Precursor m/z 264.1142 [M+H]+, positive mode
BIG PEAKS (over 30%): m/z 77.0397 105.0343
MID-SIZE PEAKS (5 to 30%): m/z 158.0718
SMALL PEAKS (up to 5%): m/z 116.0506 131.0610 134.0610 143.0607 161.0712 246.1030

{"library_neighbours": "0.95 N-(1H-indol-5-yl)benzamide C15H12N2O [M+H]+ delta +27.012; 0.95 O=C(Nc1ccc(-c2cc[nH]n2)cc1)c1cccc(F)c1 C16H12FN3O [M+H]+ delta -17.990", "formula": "C16H13N3O", "groups": "amide; benzene ring; pyrazole", "smiles": "O=C(Nc1ccc(-c2cc[nH]n2)cc1)c1ccccc1", "name": "N-[4-(1H-pyrazol-3-yl)phenyl]benzamide", "instrument": "Bruker timsTOF Pro 2", "collision_energy": "40 eV"}
